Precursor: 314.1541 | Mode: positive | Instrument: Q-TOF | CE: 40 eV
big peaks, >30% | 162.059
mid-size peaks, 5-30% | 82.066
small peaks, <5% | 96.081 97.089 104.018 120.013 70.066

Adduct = [M+H]+
Neutral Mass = 313.1460
Formula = C14H23N3O3S
Smiles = CC1CN(Cc2noc(C3CCCCC3)n2)CCS1(=O)=O
Name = 4-[(5-cyclohexyl-1,2,4-oxadiazol-3-yl)methyl]-2-methyl-1lambda6-thiomorpholine-1,1-dione
